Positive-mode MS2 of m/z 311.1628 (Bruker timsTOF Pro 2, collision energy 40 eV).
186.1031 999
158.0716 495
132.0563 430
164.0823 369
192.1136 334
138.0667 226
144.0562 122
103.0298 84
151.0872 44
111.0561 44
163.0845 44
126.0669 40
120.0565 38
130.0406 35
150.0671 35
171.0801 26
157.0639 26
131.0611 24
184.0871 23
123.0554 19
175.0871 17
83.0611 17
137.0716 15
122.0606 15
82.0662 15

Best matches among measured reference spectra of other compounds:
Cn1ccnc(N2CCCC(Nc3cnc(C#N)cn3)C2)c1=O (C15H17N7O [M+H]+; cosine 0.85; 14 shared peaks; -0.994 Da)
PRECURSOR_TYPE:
[M+H]+
exact_mass_neutral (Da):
310.1542
Predicted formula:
C16H18N6O
Give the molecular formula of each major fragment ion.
186.1031 C11H12N3+, 158.0716 C9H8N3+, 132.0563 C7H6N3+
Hydrogen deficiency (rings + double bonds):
11
SMILES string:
Cn1ccnc(N2CCCC(Nc3ccc(C#N)cn3)C2)c1=O
Chemical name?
6-{[1-(4-methyl-3-oxo-3,4-dihydropyrazin-2-yl)piperidin-3-yl]amino}pyridine-3-carbonitrile
